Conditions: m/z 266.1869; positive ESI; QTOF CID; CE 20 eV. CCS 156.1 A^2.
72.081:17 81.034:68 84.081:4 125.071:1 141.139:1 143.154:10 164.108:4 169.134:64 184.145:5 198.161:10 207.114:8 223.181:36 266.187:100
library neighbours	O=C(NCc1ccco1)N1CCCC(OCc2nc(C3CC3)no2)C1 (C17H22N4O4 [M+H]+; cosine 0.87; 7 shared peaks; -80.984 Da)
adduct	[M+H]+
candidate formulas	C14H23N3O2 (+2.2 ppm), C9H24ClN7 (+5.5 ppm), C7H20FN9O (+8.1 ppm); 7 CHNOPSFCl formulas within 10 ppm
formula	C14H23N3O2
groups	tertiary amine, urea, pyrrolidine, furan
smiles	CCN(C)CC1CCN(C(=O)NCc2ccco2)C1
